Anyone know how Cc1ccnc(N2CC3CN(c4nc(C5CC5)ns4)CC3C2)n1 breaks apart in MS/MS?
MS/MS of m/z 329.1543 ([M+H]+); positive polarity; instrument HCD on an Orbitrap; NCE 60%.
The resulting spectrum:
44.0495 44
100.0215 45
122.0712 37
127.0324 77
136.0869 100
160.0869 82
172.0870 49
174.1027 59
